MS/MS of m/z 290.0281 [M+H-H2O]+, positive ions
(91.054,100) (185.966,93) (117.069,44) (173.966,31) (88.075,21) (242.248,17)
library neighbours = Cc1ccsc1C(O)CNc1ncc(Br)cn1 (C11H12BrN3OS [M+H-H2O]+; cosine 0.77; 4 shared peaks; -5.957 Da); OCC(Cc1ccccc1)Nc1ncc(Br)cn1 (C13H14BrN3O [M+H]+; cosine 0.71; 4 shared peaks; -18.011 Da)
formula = C13H14BrN3O
diagnostic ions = 91.054 = benzyl/tropylium
groups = alcohol; benzene ring; pyrimidine; aryl bromide
smiles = OC(CNc1ncc(Br)cn1)Cc1ccccc1
instrument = Orbitrap ID-X
collision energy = 45% (normalized)
